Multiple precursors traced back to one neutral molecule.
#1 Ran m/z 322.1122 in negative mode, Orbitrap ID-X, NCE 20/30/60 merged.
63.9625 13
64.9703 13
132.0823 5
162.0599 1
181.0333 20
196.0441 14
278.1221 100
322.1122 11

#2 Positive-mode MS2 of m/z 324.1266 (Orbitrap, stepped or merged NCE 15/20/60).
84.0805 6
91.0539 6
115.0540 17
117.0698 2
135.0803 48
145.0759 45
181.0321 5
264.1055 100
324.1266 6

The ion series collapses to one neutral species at 323.1195 from 322.1122 as [M-H]-; 323.1193 from 324.1266 as [M+H]+.
1. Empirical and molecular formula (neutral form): C16H21NO4S
2. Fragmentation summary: from the [M+H]+ precursor, 264.1055 C14H18NO2S+; 181.0321 C9H9O2S+; 115.0540 C9H7+; 91.0539 C7H7+; 84.0805 C5H10N+
3. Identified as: 2-[1-(2,3-dihydro-1H-indene-5-sulfonyl)piperidin-2-yl]acetic acid
4. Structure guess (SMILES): O=C(O)CC1CCCCN1S(=O)(=O)c1ccc2c(c1)CCC2
